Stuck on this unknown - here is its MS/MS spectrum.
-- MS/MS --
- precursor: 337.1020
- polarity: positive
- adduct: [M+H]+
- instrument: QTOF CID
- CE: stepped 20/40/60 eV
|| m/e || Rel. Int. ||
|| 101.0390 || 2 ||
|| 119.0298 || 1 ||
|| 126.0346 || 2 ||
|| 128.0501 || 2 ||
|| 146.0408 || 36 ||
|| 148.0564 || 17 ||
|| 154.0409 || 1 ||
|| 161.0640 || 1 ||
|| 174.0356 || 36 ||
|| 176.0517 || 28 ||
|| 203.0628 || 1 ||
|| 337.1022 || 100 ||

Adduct [M+H]+ -> M = 337.1020 - 1.0073 = 336.0947 Da
Of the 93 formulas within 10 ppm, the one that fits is C16H17FN2O3S (+1.0 ppm, RDBE 9).
Fragment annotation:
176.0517 C10H7FNO+, loss of C6H11NO2S
174.0356 C10H5FNO+, loss of C6H13NO2S
148.0564 C9H7FN+, loss of C7H11NO3S
146.0408 C9H5FN+, loss of C7H13NO3S
Product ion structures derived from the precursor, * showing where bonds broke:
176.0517 *C(=O)c1cnc2ccc(F)cc2c1
174.0356 *C(=O)c1cnc2ccc(F)cc2c1
148.0564 *c1cnc2ccc(F)cc2c1
146.0408 *c1cnc2ccc(F)cc2c1
Answer: C16H17FN2O3S, CC1CN(C(=O)c2cnc3ccc(F)cc3c2)CCS(=O)(=O)C1
